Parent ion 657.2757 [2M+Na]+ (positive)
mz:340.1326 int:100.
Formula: C18H20FNO3
Instrument: Bruker timsTOF Pro 2
Collision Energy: 20 eV
Ccs: 249.4
